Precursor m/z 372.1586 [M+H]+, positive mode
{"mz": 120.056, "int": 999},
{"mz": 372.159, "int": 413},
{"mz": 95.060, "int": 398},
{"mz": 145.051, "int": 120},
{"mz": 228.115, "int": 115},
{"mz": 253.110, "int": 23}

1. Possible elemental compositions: C19H22ClN5O (+0.1 ppm), C14H27F2N3O2S2 (+0.1 ppm), C13H23F2N3O7 (+2.5 ppm); 41 CHNOPSFCl formulas within 5 ppm
2. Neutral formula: C19H22ClN5O
3. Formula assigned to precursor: C19H23ClN5O+
4. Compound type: Benzenoids / Phenol ethers
5. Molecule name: 1-[6-(4-chlorophenoxy)hexyl]-2-cyano-3-pyridin-4-ylguanidine
6. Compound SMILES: N(CCCCCCOc1ccc(Cl)cc1)=C(NC#N)Nc1ccncc1
7. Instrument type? Orbitrap ID-X
8. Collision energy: 20% (normalized)
